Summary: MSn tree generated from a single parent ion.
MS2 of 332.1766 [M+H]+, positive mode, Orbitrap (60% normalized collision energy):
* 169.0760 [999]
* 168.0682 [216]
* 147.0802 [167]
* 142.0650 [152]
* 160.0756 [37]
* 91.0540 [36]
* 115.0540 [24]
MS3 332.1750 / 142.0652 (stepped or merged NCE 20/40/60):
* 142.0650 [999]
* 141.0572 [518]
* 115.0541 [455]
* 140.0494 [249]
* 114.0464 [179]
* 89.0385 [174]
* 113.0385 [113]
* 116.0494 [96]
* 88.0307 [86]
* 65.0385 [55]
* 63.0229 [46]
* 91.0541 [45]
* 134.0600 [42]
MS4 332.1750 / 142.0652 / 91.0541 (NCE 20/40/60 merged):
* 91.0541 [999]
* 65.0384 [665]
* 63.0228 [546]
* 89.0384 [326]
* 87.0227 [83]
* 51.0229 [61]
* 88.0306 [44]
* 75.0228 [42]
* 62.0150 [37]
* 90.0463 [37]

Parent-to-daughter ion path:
C21H22N3O+, minus C11H14N2O gives C10H8N+, minus C3HN gives C7H7+
Formula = C21H21N3O
Name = N-([2,4'-bipyridin]-3-ylmethyl)-4-propylbenzamide
Smiles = CCCc1ccc(C(=O)NCc2cccnc2-c2ccncc2)cc1
